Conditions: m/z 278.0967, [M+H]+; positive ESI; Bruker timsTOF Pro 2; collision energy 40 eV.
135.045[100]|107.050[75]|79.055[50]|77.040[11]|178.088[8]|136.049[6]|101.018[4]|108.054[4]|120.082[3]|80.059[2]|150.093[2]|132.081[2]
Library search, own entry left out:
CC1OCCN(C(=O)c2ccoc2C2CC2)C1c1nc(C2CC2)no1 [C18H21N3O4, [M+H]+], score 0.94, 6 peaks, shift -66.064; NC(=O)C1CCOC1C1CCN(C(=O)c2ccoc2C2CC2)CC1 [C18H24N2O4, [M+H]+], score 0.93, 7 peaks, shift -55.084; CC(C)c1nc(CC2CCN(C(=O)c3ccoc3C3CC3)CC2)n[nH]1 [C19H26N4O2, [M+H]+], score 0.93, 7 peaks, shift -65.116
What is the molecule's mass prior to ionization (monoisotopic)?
277.0885
Formulas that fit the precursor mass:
C12H20ClNO2S (-3.3 ppm), C13H15N3O2S (+3.3 ppm), C10H19ClF3NS (+5.6 ppm); 32 CHNOPSFCl formulas within 10 ppm
Neutral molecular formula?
C13H15N3O2S
Note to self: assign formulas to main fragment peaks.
135.045 C8H7O2+, 107.050 C7H7O+, 79.055 C6H7+
Motif-indicating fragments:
77.040 = phenyl
Write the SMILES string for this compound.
Cc1nnc(CN(C)C(C(=O)O)c2ccccc2)s1
